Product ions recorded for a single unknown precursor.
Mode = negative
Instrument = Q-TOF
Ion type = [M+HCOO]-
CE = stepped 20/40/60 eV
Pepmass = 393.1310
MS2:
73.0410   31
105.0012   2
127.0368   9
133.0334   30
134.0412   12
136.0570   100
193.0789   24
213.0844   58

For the [M+HCOO]- case the neutral comes to 393.1310 - 44.9982 = 348.1328 Da.
Q: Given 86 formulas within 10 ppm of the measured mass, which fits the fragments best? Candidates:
C10H20N8O4S -0.1 ppm, 100%
C15H20ClF3N4 -0.2 ppm, 100%
C18H24N2OS2 -0.6 ppm, 100%
C15H22F2N2O3S +2.5 ppm, 100%
Fragments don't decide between C15H22F2N2O3S and C10H20N8O4S here. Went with C15H22F2N2O3S (+2.5 ppm, RDBE 5).
Can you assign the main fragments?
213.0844 C10H11F2N2O-, loss of C6H12O4S
136.0570 C8H7FN-, loss of C8H16FNO5S
134.0412 C8H5FN-, loss of C8H18FNO5S
133.0334 C5H9O2S-, loss of C11H14F2N2O3
73.0410 C2H5N2O-, loss of C14H18F2O4S
Fragmentation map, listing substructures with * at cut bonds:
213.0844 *N(C)C(=O)NCCc1ccc(F)cc1F
133.0334 *C(C)CS(=O)(=O)CC
73.0410 *NC(=O)N(*)C
Record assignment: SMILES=CCS(=O)(=O)CC(C)N(C)C(=O)NCCc1ccc(F)cc1F; formula=C15H22F2N2O3S
